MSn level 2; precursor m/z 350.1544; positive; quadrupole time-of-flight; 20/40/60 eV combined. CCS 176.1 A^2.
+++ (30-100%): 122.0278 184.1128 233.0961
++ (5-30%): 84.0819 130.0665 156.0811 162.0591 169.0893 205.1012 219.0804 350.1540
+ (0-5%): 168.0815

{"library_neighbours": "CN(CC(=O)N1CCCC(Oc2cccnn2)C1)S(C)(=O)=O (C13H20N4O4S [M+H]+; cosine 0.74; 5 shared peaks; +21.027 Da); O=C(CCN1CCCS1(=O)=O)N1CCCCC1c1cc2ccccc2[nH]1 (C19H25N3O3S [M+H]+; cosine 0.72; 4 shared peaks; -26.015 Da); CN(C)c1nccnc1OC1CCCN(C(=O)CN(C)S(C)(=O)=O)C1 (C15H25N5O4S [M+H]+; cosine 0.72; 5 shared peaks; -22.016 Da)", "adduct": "[M+H]+", "neutral_mass": "349.1460", "candidate_formulas": "C14H24FN3O4S (-0.1 ppm), C15H17F2N7O (+2.5 ppm), C17H23N3O3S (+3.2 ppm), C11H24N7O2PS (+6.1 ppm), C19H24ClNO3 (+7.6 ppm); 58 CHNOPSFCl formulas within 10 ppm", "formula": "C17H23N3O3S", "fragments": "184.1128 C13H14N+; 168.0815 C12H10N+; 156.0811 C11H10N+; 130.0665 C9H8N+; 122.0278 C3H8NO2S+; 84.0819 C5H10N+", "name": "N-{2-[2-(1H-indol-2-yl)piperidin-1-yl]-2-oxoethyl}-N-methylmethanesulfonamide", "smiles": "CN(CC(=O)N1CCCCC1c1cc2ccccc2[nH]1)S(C)(=O)=O"}
